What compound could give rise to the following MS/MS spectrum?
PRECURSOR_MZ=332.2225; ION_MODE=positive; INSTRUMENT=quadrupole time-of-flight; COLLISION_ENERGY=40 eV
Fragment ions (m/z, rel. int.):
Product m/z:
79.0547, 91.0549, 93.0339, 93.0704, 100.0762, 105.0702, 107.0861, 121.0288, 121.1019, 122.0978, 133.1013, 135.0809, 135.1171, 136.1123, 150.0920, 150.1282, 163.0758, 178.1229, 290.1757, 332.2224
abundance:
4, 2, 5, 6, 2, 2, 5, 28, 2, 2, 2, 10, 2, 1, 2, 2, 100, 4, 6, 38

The [M+H]+ assignment implies a neutral mass of 332.2225 - 1.0073 = 331.2152 Da.
10 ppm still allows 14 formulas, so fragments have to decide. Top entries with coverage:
C13H29N7OS -0.6 ppm, 30%
C20H29NO3 +1.4 ppm, 99%
C14H30N5O2P +4.6 ppm, 30%
C13H26FN7O2 +6.1 ppm, 28%
The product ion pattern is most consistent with C20H29NO3 (mass error +1.4 ppm, RDBE 7).
How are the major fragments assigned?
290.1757 C17H24NO3+, loss of propene (C3H6)
163.0758 C10H11O2+, loss of C10H19NO
135.0809 C9H11O+, loss of C11H19NO2
121.0288 C7H5O2+, loss of C13H25NO
93.0704 C7H9+, loss of C13H21NO3
Possible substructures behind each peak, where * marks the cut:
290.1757 *Oc1cccc(C(=O)N2CCC3(CCC(O)CC3)CC2)c1
163.0758 *C(=O)c1cccc(OCCC)c1
135.0809 *c1cccc(OCCC)c1
121.0288 *Oc1cccc(C(*)=O)c1
The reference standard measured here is 3-(3-propoxybenzoyl)-3-azaspiro[5.5]undecan-9-ol, C20H29NO3, CCCOc1cccc(C(=O)N2CCC3(CCC(O)CC3)CC2)c1.
